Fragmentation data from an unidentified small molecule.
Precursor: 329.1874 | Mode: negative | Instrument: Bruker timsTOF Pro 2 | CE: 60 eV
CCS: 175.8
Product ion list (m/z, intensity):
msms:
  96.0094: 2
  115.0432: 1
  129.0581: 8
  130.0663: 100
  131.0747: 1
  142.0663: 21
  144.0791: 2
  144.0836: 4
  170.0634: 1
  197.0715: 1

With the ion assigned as [M-H]-, the free molecule has mass 329.1874 + 1.0073 = 330.1947.
Accurate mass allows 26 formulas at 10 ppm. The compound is C19H26N2O3 (+1.0 ppm, 8 rings plus double bonds).
Working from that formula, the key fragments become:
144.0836 C10H10N-, loss of C9H15NO3
142.0663 C10H8N-, loss of C9H17NO3
130.0663 C9H8N-, loss of C10H17NO3
129.0581 C9H7N-, loss of C10H18NO3
Everything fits ethyl (2S)-3,3-dimethyl-2-[2-(4-methyl-1H-indol-3-yl)acetamido]butanoate, C19H26N2O3, SMILES CCOC(=O)C(NC(=O)Cc1c[nH]c2cccc(C)c12)C(C)(C)C.
